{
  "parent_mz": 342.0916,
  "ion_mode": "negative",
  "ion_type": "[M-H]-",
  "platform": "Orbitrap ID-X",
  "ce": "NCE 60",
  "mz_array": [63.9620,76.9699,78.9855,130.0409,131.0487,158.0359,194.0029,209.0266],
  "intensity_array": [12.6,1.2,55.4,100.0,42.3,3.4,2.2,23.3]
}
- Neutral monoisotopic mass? 343.0991
- Precursor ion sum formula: C17H16N3O3S-
- Which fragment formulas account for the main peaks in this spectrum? 158.0359 C8H4N3O-, 131.0487 C7H5N3-, 130.0409 C7H4N3-, 78.9855 CH3O2S-, 63.9620 O2S-
- Identify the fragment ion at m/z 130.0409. C7H4N3-
- Single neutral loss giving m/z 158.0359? C9H12O2S
- Empirical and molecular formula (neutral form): C17H17N3O3S
- DBE: 11
- Functional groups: aniline nitrogen; sulfonamide; benzene ring
- Report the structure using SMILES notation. c1cccc(C(C)c2nc(-c3ccc(NS(C)(=O)=O)cc3)no2)c1
